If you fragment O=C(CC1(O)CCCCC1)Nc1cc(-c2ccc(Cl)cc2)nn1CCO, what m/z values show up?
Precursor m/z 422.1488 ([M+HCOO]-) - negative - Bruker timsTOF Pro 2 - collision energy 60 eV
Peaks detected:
Intense (>30%): [191.0374 [C10H8ClN2-], 192.0339 [C9H7ClN3-], 206.0484 [C10H9ClN3-], 218.0478 [C11H9ClN3-], 260.0595 [C13H11ClN3O-]]
Moderate (5-30%): [157.0875, 191.0222, 191.0265, 237.0628]
Faint (<5%): [234.0461 [C11H9ClN3O-]]
CCS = 205.3
